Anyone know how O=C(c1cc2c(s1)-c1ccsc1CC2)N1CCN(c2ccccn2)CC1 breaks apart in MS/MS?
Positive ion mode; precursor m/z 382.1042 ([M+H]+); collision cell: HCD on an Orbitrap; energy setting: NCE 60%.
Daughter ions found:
Big peaks (above 30% of base peak) at m/z 190.9983; 218.9933.
Mid-size peaks (5-30%) at m/z 147.0262.
Small peaks (below 5%) at m/z 189.9904.
